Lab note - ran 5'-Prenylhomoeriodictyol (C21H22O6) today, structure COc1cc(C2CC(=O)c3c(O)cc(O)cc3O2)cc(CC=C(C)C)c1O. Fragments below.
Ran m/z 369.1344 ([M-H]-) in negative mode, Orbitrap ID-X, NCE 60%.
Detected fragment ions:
tall [above 30% of base peak]:
65.0030 83.0136 107.0136 [C6H3O2-] 108.0215 [C6H4O2-] 136.0164 [C7H4O3-] 151.0034 [C7H3O4-] 164.0114 [C8H4O4-]
medium [5-30%]:
80.0265 [C5H4O-]
